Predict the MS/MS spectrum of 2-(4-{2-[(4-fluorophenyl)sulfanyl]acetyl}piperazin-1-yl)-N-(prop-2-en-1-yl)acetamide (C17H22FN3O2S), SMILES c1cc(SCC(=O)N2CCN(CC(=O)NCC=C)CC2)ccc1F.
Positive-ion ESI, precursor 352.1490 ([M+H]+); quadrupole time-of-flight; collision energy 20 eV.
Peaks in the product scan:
# Small [≤ 5 %]
212.055 [C10H11FNOS+]
# Medium [5–30 %]
99.092 [C5H11N2+]
# Large [> 30 %]
184.145 [C9H18N3O+],267.097 [C13H16FN2OS+],352.149 [C17H23FN3O2S+]
